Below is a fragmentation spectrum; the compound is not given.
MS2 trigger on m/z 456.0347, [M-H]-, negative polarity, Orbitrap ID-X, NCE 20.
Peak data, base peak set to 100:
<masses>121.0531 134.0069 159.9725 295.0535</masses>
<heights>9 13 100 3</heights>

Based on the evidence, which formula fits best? C22H17Cl2N3O2S. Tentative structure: c1c(OCc2nc3ccccc3s2)ccc(NC(=O)Nc2ccc(Cl)c(Cl)c2)c1C. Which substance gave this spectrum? diflapolin.
